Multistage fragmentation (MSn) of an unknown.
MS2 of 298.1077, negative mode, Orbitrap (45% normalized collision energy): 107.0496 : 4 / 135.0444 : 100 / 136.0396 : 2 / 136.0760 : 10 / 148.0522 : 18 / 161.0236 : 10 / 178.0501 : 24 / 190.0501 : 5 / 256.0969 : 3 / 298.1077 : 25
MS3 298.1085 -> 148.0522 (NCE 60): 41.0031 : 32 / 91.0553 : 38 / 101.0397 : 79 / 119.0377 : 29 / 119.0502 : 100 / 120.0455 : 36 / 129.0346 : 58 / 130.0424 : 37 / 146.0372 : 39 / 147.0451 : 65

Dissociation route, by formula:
C17H16NO4- -(C8H8NO2)-> C9H8O2-
- How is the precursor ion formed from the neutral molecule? [M-H]-
- Assigned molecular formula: C17H17NO4
- Elucidated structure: C(Cc1ccc(O)cc1)NC(=O)C=Cc1ccc(O)c(O)c1
- Which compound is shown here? n-trans-caffeoyltyramine
